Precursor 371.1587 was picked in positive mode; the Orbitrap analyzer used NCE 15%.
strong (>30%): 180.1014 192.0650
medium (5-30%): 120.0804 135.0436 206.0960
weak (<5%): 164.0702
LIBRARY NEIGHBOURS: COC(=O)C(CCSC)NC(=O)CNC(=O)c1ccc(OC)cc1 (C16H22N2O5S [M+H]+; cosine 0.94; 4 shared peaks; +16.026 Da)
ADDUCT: [M+H]+
FORMULA: C20H22N2O5
FRAGMENTS: 192.0650 C10H10NO3+; 180.1014 C10H14NO2+; 135.0436 C8H7O2+
SMILES: COC(=O)C(Cc1ccccc1)NC(=O)CNC(=O)c1ccc(OC)cc1
